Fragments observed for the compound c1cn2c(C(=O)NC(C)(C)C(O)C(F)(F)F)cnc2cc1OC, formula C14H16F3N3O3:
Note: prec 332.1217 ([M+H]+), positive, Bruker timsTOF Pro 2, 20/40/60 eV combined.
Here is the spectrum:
mz: 106.0531 abundance: 16 annotation: C6H6N2+
mz: 108.0449 abundance: 9
mz: 134.0480 abundance: 28 annotation: C7H6N2O+
mz: 148.0637 abundance: 14
mz: 149.0714 abundance: 27 annotation: C8H9N2O+
mz: 192.0776 abundance: 53
mz: 332.1225 abundance: 100 annotation: C14H17F3N3O3+
Collision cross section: 171.8
